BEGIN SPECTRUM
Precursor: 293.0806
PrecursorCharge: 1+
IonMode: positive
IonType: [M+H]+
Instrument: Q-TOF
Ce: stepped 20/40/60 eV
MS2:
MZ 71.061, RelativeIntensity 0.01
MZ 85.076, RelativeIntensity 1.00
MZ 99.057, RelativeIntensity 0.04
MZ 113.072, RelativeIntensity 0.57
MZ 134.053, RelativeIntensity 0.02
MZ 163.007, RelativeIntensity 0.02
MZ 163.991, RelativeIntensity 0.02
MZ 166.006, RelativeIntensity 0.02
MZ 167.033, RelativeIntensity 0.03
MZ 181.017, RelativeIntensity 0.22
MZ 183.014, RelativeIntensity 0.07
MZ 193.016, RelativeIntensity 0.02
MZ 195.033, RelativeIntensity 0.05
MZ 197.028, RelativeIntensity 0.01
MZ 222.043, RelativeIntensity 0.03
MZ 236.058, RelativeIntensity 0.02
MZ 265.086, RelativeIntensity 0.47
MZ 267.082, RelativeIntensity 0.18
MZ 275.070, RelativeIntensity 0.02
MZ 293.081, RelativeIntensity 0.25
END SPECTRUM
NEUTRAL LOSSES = CO (carbon monoxide) to 265.086
FORMULA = C13H13ClN4O2
SMILES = O=C1CN(Cc2nc3ccc(Cl)cc3c(=O)[nH]2)CCN1
